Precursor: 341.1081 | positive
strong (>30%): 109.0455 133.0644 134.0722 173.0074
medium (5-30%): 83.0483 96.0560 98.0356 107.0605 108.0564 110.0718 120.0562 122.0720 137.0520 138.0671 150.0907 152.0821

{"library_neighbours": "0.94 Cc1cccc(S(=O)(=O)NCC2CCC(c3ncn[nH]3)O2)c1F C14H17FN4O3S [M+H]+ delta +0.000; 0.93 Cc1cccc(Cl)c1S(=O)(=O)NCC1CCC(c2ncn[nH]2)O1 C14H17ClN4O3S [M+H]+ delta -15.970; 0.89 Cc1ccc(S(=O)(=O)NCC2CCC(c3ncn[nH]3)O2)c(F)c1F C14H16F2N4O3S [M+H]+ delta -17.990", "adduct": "[M+H]+", "candidate_formulas": "C14H23ClFO4P (+0.5 ppm), C14H17FN4O3S (+0.8 ppm), C17H13F5N2 (+2.7 ppm), C18H17N2O3P (+9.2 ppm); 89 CHNOPSFCl formulas within 10 ppm", "formula": "C14H17FN4O3S", "diagnostic_ions": "109.0455 = fluorobenzyl", "smiles": "Cc1ccc(S(=O)(=O)NCC2CCC(c3ncn[nH]3)O2)cc1F", "instrument": "Bruker timsTOF Pro 2", "collision_energy": "40 eV", "ccs": "176.3"}
